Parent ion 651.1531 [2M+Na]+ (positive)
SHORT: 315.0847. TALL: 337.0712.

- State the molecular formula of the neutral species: C15H11FN4O3
- Any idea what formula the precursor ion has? C30H22F2N8NaO6+
- Instrument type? Bruker timsTOF Pro 2
- Energy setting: 20 eV
- CCS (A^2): 223.6
